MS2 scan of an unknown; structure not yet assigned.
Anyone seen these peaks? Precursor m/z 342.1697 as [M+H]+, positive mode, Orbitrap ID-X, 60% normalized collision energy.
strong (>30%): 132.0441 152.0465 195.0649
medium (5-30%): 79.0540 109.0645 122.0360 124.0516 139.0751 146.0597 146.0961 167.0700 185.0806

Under [M+H]+, neutral M equals 342.1697 - 1.0073 = 341.1624 Da.
Tolerance 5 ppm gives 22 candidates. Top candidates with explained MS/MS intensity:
C18H25F2NOS -0.2 ppm, 86%
C20H23NO4 -0.8 ppm, 100%
C14H24N5O3P +2.2 ppm, 70%
C17H24FNO5 -4.2 ppm, 100%
Candidate C20H23NO4 preferred (-0.8 ppm, RDBE 10); candidates such as C17H24FNO5 achieve the same coverage only with more heteroatom kinds.
Main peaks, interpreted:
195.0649 C10H11O4+, loss of C10H13N
152.0465 C8H8O3+, loss of C12H16NO
146.0597 C9H8NO+, loss of C11H16O3
139.0751 C8H11O2+, loss of C12H13NO2
132.0441 C8H6NO+, loss of C12H18O3
124.0516 C7H8O2+, loss of C13H16NO2
79.0540 C6H7+, loss of C14H17NO4
Annotation: COc1cc(C(=O)N2c3ccccc3CCC2C)cc(OC)c1OC, C20H23NO4
